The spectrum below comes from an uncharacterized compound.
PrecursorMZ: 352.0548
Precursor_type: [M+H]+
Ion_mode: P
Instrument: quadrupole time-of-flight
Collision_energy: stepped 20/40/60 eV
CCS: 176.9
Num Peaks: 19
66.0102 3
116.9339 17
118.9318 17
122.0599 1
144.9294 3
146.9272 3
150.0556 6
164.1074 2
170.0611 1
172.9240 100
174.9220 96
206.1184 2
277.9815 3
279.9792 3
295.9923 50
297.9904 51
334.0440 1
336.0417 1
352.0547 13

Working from [M+H]+: M = 352.0548 - 1.0073 = 351.0475 Da.
The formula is C16H18BrNO3 (+1.5 ppm, RDBE 8).
Which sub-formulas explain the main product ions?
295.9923 C12H11BrNO3+, loss of butene (C4H8)
172.9240 C5H2BrO2+, loss of C11H17NO
150.0556 C8H8NO2+, loss of C8H11BrO
144.9294 C4H2BrO+, loss of C12H17NO2
116.9339 C3H2Br+, loss of C13H17NO3
66.0102 C4H2O+, loss of C12H17BrNO2
So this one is 5-bromo-N-(5-tert-butyl-2-methoxyphenyl)furan-2-carboxamide, C16H18BrNO3, with SMILES COc1ccc(C(C)(C)C)cc1NC(=O)c1ccc(Br)o1.
